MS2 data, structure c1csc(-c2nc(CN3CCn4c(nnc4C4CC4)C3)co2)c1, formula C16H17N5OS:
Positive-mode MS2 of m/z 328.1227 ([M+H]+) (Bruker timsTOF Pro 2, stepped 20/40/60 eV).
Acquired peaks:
strong (>30%): 328.1231 109.0114
medium (5-30%): 164.1060 163.0982 136.0224 164.0171 149.0836
weak (<5%): 136.0875 122.0720
CCS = 168.0
